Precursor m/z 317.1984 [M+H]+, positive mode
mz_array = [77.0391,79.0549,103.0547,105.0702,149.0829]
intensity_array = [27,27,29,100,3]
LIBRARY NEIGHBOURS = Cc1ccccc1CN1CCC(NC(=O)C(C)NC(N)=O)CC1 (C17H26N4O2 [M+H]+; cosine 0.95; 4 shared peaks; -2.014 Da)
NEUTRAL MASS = 316.1899
CANDIDATE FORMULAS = C8H26FN8O2P (+3.4 ppm), C11H26F2N4O4 (-3.4 ppm), C17H24N4O2 (+3.8 ppm), C12H22F2N8 (-7.7 ppm); 19 CHNOPSFCl formulas within 10 ppm
FORMULA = C17H24N4O2
DIAGNOSTIC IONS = 77.0391 = phenyl
GROUPS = methoxy, tertiary amine, benzene ring, pyrrolidine
SMILES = COCc1cccc(CN2CC(OC)CC2c2nc(C)n[nH]2)c1
INSTRUMENT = Bruker timsTOF Pro 2
COLLISION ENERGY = 60 eV
CCS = 176.2
